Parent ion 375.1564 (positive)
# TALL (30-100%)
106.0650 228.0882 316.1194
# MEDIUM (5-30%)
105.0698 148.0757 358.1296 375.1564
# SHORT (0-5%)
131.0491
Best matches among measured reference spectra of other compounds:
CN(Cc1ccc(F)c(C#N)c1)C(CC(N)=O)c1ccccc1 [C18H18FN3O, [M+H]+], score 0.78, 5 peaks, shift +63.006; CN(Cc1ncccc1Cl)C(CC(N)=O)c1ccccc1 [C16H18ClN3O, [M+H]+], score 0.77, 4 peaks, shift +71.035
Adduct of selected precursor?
[M+H]+
Predicted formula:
C20H18N6O2
Annotate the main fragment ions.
358.1296 C20H16N5O2+, 316.1194 C18H14N5O+, 228.0882 C11H10N5O+, 148.0757 C9H10NO+, 131.0491 C9H7O+, 106.0650 C7H8N+, 105.0698 C8H9+
Best-matching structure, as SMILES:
NC(=O)CC(Nc1nc2c(cnn2-c2ccccc2)c(=O)[nH]1)c1ccccc1
Instrument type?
Orbitrap ID-X
Energy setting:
NCE 20
